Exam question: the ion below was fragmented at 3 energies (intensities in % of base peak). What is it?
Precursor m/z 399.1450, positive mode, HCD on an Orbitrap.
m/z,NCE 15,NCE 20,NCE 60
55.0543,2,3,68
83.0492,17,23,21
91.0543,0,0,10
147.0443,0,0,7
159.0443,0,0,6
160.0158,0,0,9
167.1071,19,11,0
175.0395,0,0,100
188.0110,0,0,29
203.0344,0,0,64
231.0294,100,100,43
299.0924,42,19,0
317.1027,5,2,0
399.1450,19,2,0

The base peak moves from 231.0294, C12H7O5+, at the lowest energy to 175.0395, C10H7O3+, at the highest.
{"adduct": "[M+H-H2O]+", "fragments": "299.0924 C17H15O5+; 231.0294 C12H7O5+; 203.0344 C11H7O4+; 188.0110 C10H4O4+; 175.0395 C10H7O3+; 167.1071 C10H15O2+; 83.0492 C5H7O+; 55.0543 C4H7+", "formula": "C22H24O8", "class": "Coumarins and derivatives / Furanocoumarins", "name": "[3-Hydroxy-1-(4-methoxy-7-oxofuro[3,2-g]chromen-9-yl)oxy-3-methylbutan-2-yl] (E)-2-methylbut-2-enoate", "smiles": "CC=C(C)C(=O)OC(COc1c2occc2c(OC)c2ccc(=O)oc12)C(C)(C)O"}
